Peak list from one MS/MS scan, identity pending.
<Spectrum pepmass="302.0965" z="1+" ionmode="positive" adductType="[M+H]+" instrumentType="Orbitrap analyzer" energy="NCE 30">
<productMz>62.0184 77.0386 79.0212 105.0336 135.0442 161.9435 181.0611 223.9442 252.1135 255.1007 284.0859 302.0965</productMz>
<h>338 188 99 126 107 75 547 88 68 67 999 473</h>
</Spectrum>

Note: [M+H]+ assumed; M = 302.0965 - 1.0073 = 301.0892 Da.
Formula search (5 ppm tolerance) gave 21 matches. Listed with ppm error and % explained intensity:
C12H16FN3O3S -1.4 ppm, 52%
C7H17ClFN7OS +1.5 ppm, 58%
C9H14F3N3O5 +2.2 ppm, 37%
C15H15N3O2S +2.4 ppm, 74%
C14H17ClFNO3 +3.7 ppm, 53%
Assigned: C15H15N3O2S; ppm error +2.4; rings + double bonds 10.
Interpreting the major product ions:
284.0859 C15H14N3OS+, loss of water (H2O)
255.1007 C14H13N3O2+, loss of CH3S
105.0336 C7H5O+, loss of C8H11N3OS
77.0386 C6H5+, loss of C9H11N3O2S; phenyl
Substructures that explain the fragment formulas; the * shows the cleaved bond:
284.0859 *CCc1nnc(C(=O)Nc2ccccc2SC)cc1C*
255.1007 *c1ccccc1NC(=O)c1cc2c(nn1)CCOC2
77.0386 *c1ccccc1*
Answer: C15H15N3O2S, CSc1ccccc1NC(=O)c1cc2c(nn1)CCOC2
